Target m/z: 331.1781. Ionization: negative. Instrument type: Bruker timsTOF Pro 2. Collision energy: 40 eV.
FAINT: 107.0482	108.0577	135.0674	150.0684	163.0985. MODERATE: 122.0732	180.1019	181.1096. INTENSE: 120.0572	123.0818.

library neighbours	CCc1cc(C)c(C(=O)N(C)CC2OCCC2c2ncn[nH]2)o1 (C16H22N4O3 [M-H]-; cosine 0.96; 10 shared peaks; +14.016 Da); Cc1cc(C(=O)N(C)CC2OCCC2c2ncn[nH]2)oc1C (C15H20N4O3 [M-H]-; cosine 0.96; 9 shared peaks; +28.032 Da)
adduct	[M-H]-
neutral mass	332.1848
formula	C17H24N4O3
fragments	181.1096 C8H13N4O-; 180.1019 C10H14NO2-; 123.0818 C8H11O-; 122.0732 C6H8N3-; 120.0572 C6H6N3-; 108.0577 C5H6N3-
smiles	C1(CN(C)C(=O)c2cc(CC)c(CC)o2)OCCC1c1ncn[nH]1
